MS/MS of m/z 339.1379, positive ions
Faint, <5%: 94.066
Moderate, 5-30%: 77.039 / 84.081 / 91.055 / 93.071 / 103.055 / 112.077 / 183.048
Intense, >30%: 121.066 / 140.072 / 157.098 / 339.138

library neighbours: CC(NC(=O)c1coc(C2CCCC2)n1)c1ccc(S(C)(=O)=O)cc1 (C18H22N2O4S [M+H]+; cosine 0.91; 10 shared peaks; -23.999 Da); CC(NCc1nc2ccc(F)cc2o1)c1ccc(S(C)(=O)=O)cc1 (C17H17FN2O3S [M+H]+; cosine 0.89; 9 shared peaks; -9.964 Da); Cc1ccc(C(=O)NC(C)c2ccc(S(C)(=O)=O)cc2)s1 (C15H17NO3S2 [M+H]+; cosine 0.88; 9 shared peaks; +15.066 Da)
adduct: [M+H]+
neutral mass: 338.1300
formula: C16H22N2O4S
fragments: 183.048 C9H11O2S+; 157.098 C7H13N2O2+; 140.072 C7H10NO2+; 112.077 C6H10NO+; 77.039 C6H5+
diagnostic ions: 91.055 = benzyl/tropylium, 84.081 = tetrahydropyridinium (piperidine type), 77.039 = phenyl
groups: amide, lactam, sulfone, benzene ring
smiles: CN1CCC(C(=O)NC(C)c2ccc(S(C)(=O)=O)cc2)CC1=O
instrument: Bruker timsTOF Pro 2
collision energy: 20/40/60 eV combined
ccs: 169.0
